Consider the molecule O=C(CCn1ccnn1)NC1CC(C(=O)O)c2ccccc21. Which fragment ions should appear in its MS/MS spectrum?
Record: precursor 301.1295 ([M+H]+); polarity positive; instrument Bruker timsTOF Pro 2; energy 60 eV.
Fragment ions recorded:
above 30% of base peak: 115.0552 [C9H7+]
5-30%: 77.0399 [C6H5+]	79.0553 [C6H7+]	91.0550 [C7H7+]	103.0554 [C8H7+]	105.0708 [C8H9+]	117.0706 [C9H9+]	133.0659 [C9H9O+]
below 5%: 72.0454 [C3H6NO+]	89.0398 [C7H5+]
CCS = 168.1
